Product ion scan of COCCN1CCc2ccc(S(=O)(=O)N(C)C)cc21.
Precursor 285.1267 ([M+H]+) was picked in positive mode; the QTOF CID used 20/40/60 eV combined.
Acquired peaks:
MAJOR [> 30 %]: 131.0734 [C9H9N+]	145.0889 [C10H11N+]	176.1076 [C11H14NO+] | MODERATE [5–30 %]: 118.0654 [C8H8N+]	130.0657 [C9H8N+]	144.0813 [C10H10N+]	253.1010 [C12H17N2O2S+]	285.1274 [C13H21N2O3S+]
CCS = 167.5
